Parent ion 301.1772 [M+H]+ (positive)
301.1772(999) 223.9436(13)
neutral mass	300.1699
formula	C15H20N6O
instrument	Orbitrap ID-X
collision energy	NCE 20
